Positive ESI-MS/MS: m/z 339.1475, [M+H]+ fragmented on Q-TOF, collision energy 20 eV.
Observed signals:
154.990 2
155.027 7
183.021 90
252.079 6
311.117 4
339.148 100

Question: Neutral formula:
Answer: C17H23ClN2O3
Question: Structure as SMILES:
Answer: CCOc1cc(Cl)ccc1C(=O)N1CCC(N2CCOCC2)C1
